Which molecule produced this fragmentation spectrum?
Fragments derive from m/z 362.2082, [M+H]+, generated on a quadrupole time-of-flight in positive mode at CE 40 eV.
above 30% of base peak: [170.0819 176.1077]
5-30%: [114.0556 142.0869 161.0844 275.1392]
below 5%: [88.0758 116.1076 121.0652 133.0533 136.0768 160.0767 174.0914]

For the [M+H]+ case the neutral comes to 362.2082 - 1.0073 = 361.2009 Da.
My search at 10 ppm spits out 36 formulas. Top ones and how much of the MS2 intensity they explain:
C19H27N3O4 +2.1 ppm, 96%
C17H29F2N3OS +2.7 ppm, 84%
C13H28N7O3P +5.0 ppm, 98%
C12H24FN9O3 +6.4 ppm, 98%
C15H23N9O2 +9.6 ppm, 60%
Tie-break: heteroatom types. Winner C19H27N3O4 (+2.1 ppm, RDBE 8); runner-up C13H28N7O3P needs more element kinds.
Formulas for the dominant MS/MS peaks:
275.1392 C15H19N2O3+, loss of morpholine (C4H9NO)
176.1077 C11H14NO+, loss of C8H14N2O3
170.0819 C8H12NO3+, loss of C11H16N2O
161.0844 C10H11NO+, loss of C9H17N2O3
160.0767 C10H10NO+, loss of C9H18N2O3
142.0869 C7H12NO2+, loss of C12H16N2O2
114.0556 C5H8NO2+, loss of C14H20N2O2
Note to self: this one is COc1ccccc1N1CCC(NC(=O)CCC(=O)N2CCOCC2)C1, C19H27N3O4.
